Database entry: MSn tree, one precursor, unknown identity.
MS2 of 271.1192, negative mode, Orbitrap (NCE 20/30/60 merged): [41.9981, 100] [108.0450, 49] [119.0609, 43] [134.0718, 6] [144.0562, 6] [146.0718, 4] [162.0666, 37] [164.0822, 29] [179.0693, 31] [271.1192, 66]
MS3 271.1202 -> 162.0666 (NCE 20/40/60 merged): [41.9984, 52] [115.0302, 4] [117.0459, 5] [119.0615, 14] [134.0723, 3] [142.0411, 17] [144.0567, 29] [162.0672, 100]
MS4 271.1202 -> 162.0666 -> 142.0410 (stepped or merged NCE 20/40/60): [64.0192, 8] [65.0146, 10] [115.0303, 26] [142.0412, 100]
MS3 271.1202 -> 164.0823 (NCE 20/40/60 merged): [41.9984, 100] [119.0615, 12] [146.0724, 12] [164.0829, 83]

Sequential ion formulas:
C14H15N4O2- -(C6H7NO)-> C8H8N3O- -(H4O)-> C8H4N3-
C14H15N4O2- -(C6H5NO)-> C8H10N3O-
1. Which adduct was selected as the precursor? [M-H]-
2. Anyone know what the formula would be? C14H16N4O2
3. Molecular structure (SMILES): O=C(NOCc1cccnc1)C1CCCc2cn[nH]c21
